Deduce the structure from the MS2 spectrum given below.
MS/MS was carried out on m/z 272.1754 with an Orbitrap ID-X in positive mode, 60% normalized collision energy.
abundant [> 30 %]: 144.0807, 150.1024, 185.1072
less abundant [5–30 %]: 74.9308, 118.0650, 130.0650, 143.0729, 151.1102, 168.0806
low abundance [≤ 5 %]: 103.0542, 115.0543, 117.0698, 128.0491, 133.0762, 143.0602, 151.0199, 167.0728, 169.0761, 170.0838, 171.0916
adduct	[M+H]+
formula	C16H21N3O
smiles	C(C)(C)NC(=O)Cc1c(C)nn(-c2ccccc2)c1C
